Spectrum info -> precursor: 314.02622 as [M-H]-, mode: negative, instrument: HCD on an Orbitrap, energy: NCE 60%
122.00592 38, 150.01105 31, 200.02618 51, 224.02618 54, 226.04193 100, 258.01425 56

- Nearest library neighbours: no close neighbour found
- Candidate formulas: C14H10ClN5S (-3.3 ppm), C8H9ClF3N5O3 (-3.5 ppm), C11H13N3O4S2 (-4.0 ppm), C13H7FN5O2P (+4.3 ppm); 38 CHNOPSFCl formulas within 5 ppm
- what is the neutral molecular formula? C14H10ClN5S
- Identify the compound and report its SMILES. Clc1ccc(C2C=C(c3cccs3)Nc3nnnn32)cc1
